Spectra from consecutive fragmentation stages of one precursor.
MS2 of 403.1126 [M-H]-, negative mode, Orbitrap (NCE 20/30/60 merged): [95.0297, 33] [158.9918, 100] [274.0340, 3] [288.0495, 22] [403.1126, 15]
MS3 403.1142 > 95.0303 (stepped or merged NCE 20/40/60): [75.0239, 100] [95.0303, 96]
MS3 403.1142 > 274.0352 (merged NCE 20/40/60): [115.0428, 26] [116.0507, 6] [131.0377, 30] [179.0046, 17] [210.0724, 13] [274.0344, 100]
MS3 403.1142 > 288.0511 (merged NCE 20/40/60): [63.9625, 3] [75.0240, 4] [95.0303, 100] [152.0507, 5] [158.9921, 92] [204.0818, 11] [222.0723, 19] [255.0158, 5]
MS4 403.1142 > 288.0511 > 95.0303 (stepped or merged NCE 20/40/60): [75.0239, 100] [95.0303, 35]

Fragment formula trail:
C20H20FN2O4S- -(C14H16N2O4S)-> C6H4F-
C20H20FN2O4S- -(C6H11NO2)-> C14H9FNO2S-
C20H20FN2O4S- -(C5H9NO2)-> C15H11FNO2S- -(C9H7NO2S)-> C6H4F-
- What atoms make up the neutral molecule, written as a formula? C20H21FN2O4S
- Give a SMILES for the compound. COCCCNC(=O)Cn1cc(S(=O)(=O)c2ccc(F)cc2)c2ccccc21
